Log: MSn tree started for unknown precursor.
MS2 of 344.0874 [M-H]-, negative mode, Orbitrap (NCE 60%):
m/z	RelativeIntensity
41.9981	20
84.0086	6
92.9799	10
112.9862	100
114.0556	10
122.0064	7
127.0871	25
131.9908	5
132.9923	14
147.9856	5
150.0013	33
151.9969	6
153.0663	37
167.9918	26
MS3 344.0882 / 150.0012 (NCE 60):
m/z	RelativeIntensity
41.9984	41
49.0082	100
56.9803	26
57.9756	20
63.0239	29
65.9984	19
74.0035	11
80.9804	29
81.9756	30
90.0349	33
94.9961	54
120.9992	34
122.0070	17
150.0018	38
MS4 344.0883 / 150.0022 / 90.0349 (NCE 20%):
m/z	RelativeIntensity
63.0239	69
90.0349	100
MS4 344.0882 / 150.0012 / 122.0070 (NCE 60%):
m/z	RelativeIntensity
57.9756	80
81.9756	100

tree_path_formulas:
C14H16F2N3O3S-, minus C7H12F2N2O2 gives C7H4NOS-, minus COS gives C6H4N-
formula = C14H17F2N3O3S
smiles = CNC(=O)C1CCCN1C(=O)CNC(=O)c1ccsc1C(F)F
